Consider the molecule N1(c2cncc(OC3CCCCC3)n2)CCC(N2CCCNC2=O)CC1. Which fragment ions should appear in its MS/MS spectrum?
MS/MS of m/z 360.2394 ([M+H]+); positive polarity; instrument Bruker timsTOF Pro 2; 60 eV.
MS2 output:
Ion m/z	Rel. Int. (%)	label
124.051	100	C5H6N3O+
150.067	26	C7H8N3O+
178.099	25	C9H12N3O+
139.088	14	C7H11N2O+
95.025	10	C4H3N2O+
101.072	8	C4H9N2O+
84.082	7	C5H10N+
122.072	6	C6H8N3+
CCS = 193.5
